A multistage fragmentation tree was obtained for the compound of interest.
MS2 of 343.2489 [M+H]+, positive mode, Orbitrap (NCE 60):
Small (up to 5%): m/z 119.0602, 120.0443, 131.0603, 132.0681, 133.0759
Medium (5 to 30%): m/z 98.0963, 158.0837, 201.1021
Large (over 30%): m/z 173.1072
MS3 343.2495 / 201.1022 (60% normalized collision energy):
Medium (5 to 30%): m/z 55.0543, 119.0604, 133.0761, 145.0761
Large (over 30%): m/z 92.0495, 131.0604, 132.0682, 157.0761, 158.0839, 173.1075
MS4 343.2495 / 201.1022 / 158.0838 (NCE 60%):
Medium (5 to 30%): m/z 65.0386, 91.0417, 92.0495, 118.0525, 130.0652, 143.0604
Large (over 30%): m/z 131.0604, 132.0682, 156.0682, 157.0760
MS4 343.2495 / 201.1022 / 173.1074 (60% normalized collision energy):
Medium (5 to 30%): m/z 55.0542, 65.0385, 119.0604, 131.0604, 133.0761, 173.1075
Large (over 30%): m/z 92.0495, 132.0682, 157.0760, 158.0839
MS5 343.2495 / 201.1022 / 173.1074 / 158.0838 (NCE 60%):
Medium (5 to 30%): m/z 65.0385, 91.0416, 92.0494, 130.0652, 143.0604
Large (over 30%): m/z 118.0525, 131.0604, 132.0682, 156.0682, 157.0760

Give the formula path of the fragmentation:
C20H31N4O+, minus C8H18N2 gives C12H13N2O+, minus C2H3O gives C10H10N2+
C20H31N4O+, minus C8H18N2 gives C12H13N2O+, minus CO gives C11H13N2+, minus CH3 gives C10H10N2+
Deduce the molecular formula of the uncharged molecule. C20H30N4O
Resolved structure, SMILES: CN(C)CC1CCN(C(=O)C(C)(C)Cc2nc3ccccc3[nH]2)CC1
